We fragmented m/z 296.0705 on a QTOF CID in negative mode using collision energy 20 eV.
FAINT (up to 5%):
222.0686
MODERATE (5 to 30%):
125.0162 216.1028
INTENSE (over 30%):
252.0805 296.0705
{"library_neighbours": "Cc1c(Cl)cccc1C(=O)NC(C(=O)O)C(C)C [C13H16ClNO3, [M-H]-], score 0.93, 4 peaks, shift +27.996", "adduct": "[M-H]-", "formula": "C14H16ClNO4", "precursor_ion": "C14H15ClNO4-", "fragments": "252.0805 C13H15ClNO2-; 216.1028 C13H14NO2-; 125.0162 C7H6Cl-", "smiles": "Cc1cc(C(=O)NC2(C(=O)O)CCOCC2)ccc1Cl"}
